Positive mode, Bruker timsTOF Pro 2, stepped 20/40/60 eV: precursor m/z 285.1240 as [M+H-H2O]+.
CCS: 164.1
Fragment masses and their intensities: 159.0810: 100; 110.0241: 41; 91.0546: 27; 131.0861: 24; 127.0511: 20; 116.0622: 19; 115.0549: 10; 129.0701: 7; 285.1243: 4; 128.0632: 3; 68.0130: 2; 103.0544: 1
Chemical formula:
C16H18N2O4
What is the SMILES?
Cc1cccc(CC(CNC(=O)c2ncoc2C)C(=O)O)c1
